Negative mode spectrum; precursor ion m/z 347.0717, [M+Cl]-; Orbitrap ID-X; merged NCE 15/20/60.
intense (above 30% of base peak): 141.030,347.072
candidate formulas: C18H17ClN2O (-2.1 ppm), C19H12N4O (+3.8 ppm), C11H13F5N4O (+4.3 ppm), C8H20N6O3S2 (-4.9 ppm), C12H22Cl2N2O3 (+5.0 ppm); 24 CHNOPSFCl formulas within 5 ppm
formula: C18H17ClN2O
